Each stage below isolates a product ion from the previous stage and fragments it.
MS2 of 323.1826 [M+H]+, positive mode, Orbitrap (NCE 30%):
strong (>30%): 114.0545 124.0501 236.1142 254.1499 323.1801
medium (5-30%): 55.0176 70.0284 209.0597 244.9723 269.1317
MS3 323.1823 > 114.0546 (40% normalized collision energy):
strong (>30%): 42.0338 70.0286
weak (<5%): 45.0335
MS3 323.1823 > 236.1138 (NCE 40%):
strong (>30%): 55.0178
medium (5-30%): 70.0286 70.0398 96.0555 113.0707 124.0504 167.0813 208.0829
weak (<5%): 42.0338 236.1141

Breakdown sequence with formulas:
C14H23N6O3+ -(C9H15N5O)-> C5H8NO2+
C14H23N6O3+ -(C4H9NO)-> C10H14N5O2+
FORMULA: C14H22N6O3
SMILES: O=C(CCn1cncn1)N1CCN(C(=O)N2CCOCC2)CC1
NAME: 4-({4-[3-(1H-1,2,4-triazol-1-yl)propanoyl]-1-piperazinyl}carbonyl)morpholine
